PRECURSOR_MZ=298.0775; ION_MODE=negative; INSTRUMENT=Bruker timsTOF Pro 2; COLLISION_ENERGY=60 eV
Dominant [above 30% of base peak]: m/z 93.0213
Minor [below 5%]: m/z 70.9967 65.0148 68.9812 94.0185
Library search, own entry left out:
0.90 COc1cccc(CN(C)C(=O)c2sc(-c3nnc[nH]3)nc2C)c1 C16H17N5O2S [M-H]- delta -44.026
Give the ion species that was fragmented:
[M-H]-
Which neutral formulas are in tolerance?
C14H13N5OS (+2.3 ppm), C12H15FN3O3P (+4.2 ppm), C10H13N5O6 (-6.0 ppm); 40 CHNOPSFCl formulas within 10 ppm
Composition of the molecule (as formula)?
C14H13N5OS
Predicted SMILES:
C#CCN(CC#CC)C(=O)Cc1csc(-c2nnc[nH]2)n1
